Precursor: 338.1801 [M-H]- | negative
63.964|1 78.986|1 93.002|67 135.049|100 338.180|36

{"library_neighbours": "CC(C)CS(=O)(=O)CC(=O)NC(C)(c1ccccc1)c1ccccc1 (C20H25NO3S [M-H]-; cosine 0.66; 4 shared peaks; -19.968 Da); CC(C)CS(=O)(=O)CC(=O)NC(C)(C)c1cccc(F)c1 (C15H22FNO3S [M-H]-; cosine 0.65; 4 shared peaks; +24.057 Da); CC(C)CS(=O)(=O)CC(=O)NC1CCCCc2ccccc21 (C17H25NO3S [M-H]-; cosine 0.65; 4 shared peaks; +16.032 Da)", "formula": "C18H29NO3S", "fragments": "135.049 C5H11O2S-; 93.002 C2H5O2S-", "smiles": "CCCS(=O)(=O)C(C)C(=O)NCCc1ccc(C(C)(C)C)cc1", "instrument": "Bruker timsTOF Pro 2", "collision_energy": "20 eV", "ccs": "190.5"}
